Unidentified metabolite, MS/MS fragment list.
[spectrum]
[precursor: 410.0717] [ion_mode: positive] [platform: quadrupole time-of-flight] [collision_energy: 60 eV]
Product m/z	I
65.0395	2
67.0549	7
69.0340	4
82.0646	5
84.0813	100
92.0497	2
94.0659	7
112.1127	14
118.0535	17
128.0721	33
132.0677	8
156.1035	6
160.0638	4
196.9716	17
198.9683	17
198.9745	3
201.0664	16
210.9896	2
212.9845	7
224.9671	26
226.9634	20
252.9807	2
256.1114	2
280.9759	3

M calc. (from [M+H]+): 410.0717 - 1.0073 = 409.0644 Da
Elemental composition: C17H20BrN3O4, +1.7 ppm, RDBE 9.
Subformula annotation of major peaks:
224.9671 C8H6BrN2O+, loss of C9H15NO3
196.9716 C7H6BrN2+, loss of C10H15NO4
128.0721 C6H10NO2+, loss of C11H11BrN2O2
118.0535 C7H6N2+, loss of C10H15BrNO4
84.0813 C5H10N+, loss of C12H11BrN2O4; tetrahydropyridinium (piperidine type)
Candidate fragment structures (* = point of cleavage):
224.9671 *N1CC(=O)Nc2cc(Br)ccc21
84.0813 *C1CCCN(*)C1
Answer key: ethyl 3-(6-bromo-3-oxo-1,2,3,4-tetrahydroquinoxaline-1-carbonyl)piperidine-1-carboxylate (C17H20BrN3O4); SMILES CCOC(=O)N1CCCC(C(=O)N2CC(=O)Nc3cc(Br)ccc32)C1
